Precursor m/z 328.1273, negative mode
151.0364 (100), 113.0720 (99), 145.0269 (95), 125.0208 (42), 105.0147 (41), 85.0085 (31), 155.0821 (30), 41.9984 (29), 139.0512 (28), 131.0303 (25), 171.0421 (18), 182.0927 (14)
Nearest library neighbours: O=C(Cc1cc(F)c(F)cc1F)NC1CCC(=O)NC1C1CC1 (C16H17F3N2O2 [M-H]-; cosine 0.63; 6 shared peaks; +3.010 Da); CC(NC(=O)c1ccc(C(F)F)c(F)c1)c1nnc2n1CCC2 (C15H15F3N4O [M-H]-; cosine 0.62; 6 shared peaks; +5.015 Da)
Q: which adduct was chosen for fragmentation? [M-H]-
Neutral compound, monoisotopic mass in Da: 329.1351
Possible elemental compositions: C13H23N5OS2 (+0.5 ppm), C15H18F3N3O2 (-1.6 ppm), C18H20FN3S (-4.9 ppm); 24 CHNOPSFCl formulas within 5 ppm
Identify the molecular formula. C15H18F3N3O2
Give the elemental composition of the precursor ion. C15H17F3N3O2-
What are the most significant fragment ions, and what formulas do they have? 155.0821 C7H11N2O2-; 151.0364 C9H5F2-; 145.0269 C7H4F3-; 139.0512 C6H7N2O2-; 125.0208 C7H3F2-; 113.0720 C5H9N2O-; 105.0147 C7H2F-; 41.9984 CNO-
Q: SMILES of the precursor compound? C1(NC(=O)CNC(=O)CC(N)Cc2cc(F)c(F)cc2F)CC1
Instrument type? Orbitrap ID-X, MSn scans merged into one pseudo-MS2
Which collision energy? merged NCE 20/30/40/60
